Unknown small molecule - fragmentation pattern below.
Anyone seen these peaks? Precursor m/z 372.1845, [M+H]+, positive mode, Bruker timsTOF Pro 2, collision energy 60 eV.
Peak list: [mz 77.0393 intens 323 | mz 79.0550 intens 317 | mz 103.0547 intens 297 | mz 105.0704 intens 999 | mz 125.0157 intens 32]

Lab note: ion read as [M+H]+, so M = 372.1845 - 1.0073 = 371.1772 Da.
Taking C21H26ClN3O from the 55 candidates at 10 ppm (+2.1 ppm error, RDBE 10).
Major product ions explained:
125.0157 C7H6Cl+, loss of C14H21N3O; chlorobenzyl
105.0704 C8H9+, loss of C13H18ClN3O
103.0547 C8H7+, loss of C13H20ClN3O
79.0550 C6H7+, loss of C15H20ClN3O
77.0393 C6H5+, loss of C15H22ClN3O; phenyl
The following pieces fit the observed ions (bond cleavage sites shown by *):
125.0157 *Cc1ccccc1Cl
105.0704 *Cc1cccc(C*)c1
103.0547 *Cc1cccc(C*)c1
Pretty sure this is NC(=O)C1CCCN(Cc2cccc(CNCc3ccccc3Cl)c2)C1 - formula checks out as C21H26ClN3O.
